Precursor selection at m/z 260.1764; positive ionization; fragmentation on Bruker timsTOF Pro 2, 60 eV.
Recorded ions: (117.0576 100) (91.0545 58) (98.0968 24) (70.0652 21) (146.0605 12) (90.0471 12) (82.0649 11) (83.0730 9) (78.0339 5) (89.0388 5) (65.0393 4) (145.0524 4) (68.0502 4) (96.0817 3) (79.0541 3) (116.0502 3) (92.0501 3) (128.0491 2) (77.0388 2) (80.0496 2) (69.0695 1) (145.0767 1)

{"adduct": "[M+H]+", "candidate_formulas": "C15H21N3O (+2.6 ppm), C14H26ClNO (-4.5 ppm), C10H21F4N3 (+7.6 ppm), C8H18FN9 (+8.5 ppm); 6 CHNOPSFCl formulas within 10 ppm", "formula": "C15H21N3O", "rdbe": "7", "smiles": "C1(c2ncccc2C(=O)NC2CCCNC2C)CC1"}
